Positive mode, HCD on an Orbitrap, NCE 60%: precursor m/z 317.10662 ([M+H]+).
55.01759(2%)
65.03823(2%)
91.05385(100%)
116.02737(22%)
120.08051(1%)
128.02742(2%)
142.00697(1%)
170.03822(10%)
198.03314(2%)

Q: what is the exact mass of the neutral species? 316.0994. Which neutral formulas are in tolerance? C15H16N4O2S (-0.2 ppm), C9H15F3N4O5 (-0.4 ppm), C8H19ClFN6O2P (+4.4 ppm); 29 CHNOPSFCl formulas within 5 ppm. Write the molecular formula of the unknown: C15H16N4O2S. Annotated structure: Cc1nnc(NC(=O)C2CC(=O)N(Cc3ccccc3)C2)s1.
